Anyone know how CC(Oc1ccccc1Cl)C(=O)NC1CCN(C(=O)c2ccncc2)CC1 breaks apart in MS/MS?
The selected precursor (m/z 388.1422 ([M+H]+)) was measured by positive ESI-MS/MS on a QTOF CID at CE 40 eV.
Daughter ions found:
70.066 = 12 = C4H8N+
79.043 = 100 = C5H5N+
82.066 = 76 = C5H8N+
93.058 = 12 = C6H7N+
106.029 = 45 = C6H4NO+
107.037 = 40
126.092 = 10 = C7H12NO+
135.056 = 21 = C7H7N2O+
155.027 = 30 = C8H8ClO+
155.119 = 48 = C8H15N2O+
160.101 = 9
188.095 = 11
189.103 = 72
216.114 = 10
260.140 = 10
388.143 = 14 = C20H23ClN3O3+
Ion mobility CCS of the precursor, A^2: 201.8
